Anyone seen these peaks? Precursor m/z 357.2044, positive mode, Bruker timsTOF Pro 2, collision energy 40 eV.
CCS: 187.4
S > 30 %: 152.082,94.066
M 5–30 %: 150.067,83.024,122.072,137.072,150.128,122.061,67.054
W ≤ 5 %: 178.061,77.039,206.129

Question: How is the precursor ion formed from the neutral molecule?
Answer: [M+H]+
Question: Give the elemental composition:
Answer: C18H24N6O2
Question: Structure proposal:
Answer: CCCc1nc(-c2noc(C3CCc4nnn(CC(C)C)c4C3)n2)co1
